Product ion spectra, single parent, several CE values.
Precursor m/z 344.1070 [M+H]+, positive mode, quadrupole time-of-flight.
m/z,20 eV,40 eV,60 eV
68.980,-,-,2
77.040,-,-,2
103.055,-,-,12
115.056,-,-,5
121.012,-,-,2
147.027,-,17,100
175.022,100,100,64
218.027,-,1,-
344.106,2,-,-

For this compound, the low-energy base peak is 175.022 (C10H7OS+) and the high-energy base peak is 147.027 (C9H7S+).
FRAGMENTS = 175.022 C10H7OS+, 147.027 C9H7S+
FORMULA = C17H17N3O3S
SMILES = Cc1nnc(C2COCCN2C(=O)c2sc3ccccc3c2C)o1
